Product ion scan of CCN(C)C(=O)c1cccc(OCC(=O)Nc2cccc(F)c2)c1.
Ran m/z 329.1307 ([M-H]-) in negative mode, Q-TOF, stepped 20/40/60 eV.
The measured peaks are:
strong (>30%): 178.087 271.125 329.130
medium (5-30%): 92.026 93.034 111.025 150.056 162.056
weak (<5%): 106.042 150.092 176.071 186.072
Collision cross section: 186.7
